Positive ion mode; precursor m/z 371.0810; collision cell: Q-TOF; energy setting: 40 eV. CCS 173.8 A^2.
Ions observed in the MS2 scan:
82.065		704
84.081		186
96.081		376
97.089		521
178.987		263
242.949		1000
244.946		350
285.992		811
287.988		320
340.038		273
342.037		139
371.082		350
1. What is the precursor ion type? [M+H]+
2. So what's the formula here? C14H18ClF3N2O2S
3. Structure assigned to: ({1-[4-chloro-2-(trifluoromethyl)benzenesulfonyl]piperidin-3-yl}methyl)(methyl)amine
4. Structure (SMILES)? CNCC1CCCN(S(=O)(=O)c2ccc(Cl)cc2C(F)(F)F)C1
